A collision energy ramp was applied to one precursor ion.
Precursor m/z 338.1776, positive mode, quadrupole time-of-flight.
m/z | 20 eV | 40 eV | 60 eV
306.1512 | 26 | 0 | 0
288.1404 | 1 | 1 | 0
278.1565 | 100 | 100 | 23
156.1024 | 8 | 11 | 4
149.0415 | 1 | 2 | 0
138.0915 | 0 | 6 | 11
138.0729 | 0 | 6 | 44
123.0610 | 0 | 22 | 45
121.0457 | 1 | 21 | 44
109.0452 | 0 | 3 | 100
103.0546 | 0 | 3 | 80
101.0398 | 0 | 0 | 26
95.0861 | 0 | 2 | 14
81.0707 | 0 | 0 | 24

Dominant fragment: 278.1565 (C16H21FNO2+) at low energy, 109.0452 (C7H6F+) at high energy.
{"adduct": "[M+H]+", "fragments": "306.1512 C17H21FNO3+, 278.1565 C16H21FNO2+, 156.1024 C8H14NO2+, 138.0915 C8H12NO+, 138.0729 C8H9FN+, 123.0610 C8H8F+, 121.0457 C8H6F+, 109.0452 C7H6F+", "formula": "C18H24FNO4", "smiles": "C(CC1CCN(C(=O)C(C)(OC)c2ccccc2F)CC1)C(=O)O"}
